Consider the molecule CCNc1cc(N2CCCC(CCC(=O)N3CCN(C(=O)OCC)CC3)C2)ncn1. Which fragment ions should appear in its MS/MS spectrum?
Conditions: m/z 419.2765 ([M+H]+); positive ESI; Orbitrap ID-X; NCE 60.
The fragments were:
LARGE, >30%	217.145 261.171
MEDIUM, 5-30%	87.091 113.071 139.097 151.098 347.255
SMALL, <5%	95.085 123.080 149.023 159.112 173.107 177.113 233.140 233.176 243.160 419.277
